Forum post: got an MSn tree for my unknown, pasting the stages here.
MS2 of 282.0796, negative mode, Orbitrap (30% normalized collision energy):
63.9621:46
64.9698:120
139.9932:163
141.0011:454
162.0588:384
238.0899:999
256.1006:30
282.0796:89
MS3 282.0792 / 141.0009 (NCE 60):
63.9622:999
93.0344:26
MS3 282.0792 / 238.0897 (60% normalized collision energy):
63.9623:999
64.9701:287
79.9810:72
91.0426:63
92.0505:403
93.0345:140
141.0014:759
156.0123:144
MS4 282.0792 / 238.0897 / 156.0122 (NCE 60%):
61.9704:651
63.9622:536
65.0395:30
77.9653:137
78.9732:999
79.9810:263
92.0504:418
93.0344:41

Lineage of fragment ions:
C13H16NO4S-, minus C7H11NO2 gives C6H5O2S-
C13H16NO4S-, minus CO2 gives C12H16NO2S-, minus C6H10 gives C6H6NO2S-
1. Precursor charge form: [M-H]-
2. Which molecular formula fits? C13H17NO4S
3. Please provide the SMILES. CC1CCN(S(=O)(=O)c2ccc(C(=O)O)cc2)CC1
4. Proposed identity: 4-[(4-methylpiperidin-1-yl)sulfonyl]benzoic acid
